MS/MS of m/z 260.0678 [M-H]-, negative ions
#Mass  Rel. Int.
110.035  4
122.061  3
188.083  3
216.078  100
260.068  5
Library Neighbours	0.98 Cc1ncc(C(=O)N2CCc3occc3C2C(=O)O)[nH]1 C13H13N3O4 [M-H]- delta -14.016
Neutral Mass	261.0750
Candidate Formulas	C12H11N3O4 (+0.5 ppm), C11H16ClNO4 (-6.5 ppm), C10H8FN7O (-9.0 ppm); 25 CHNOPSFCl formulas within 10 ppm
Formula	C12H11N3O4
Fragments	216.078 C11H10N3O2-; 122.061 C7H8NO-; 110.035 C4H4N3O-
Smiles	O=C(O)C1c2ccoc2CCN1C(=O)c1cnc[nH]1
Instrument	Bruker timsTOF Pro 2
Collision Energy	20 eV
Ccs	155.2
